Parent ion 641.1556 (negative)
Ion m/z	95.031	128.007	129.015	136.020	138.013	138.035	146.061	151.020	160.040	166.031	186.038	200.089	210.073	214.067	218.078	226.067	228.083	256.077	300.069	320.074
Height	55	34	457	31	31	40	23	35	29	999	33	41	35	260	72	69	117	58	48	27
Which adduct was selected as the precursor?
[2M-H]-
So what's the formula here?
C16H13F2NO4
Main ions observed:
228.083 C14H11FNO-; 226.067 C14H9FNO-; 166.031 C8H5FNO2-
2D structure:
O=C(COc1ccc(F)cc1F)NCc1cccc(C(=O)O)c1
Instrument:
Bruker timsTOF Pro 2
Collision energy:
60 eV
CCS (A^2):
238.7
